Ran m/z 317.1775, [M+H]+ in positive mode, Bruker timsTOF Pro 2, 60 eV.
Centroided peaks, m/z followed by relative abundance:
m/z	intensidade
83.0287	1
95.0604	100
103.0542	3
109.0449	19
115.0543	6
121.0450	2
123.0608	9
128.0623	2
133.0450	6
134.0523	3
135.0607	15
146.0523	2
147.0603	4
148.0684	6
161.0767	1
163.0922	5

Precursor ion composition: C17H22FN4O+
Formula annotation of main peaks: 135.0607 C9H8F+, 109.0449 C7H6F+, 95.0604 C5H7N2+
Which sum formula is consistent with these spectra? C17H21FN4O
RDBE: 9
List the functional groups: urea, benzene ring, imidazole, aryl fluoride
Propose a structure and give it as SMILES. CC1CCc2c(F)cccc2C1NC(=O)NCc1nccn1C
Best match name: 1-(5-fluoro-2-methyl-1,2,3,4-tetrahydronaphthalen-1-yl)-3-[(1-methyl-1H-imidazol-2-yl)methyl]urea
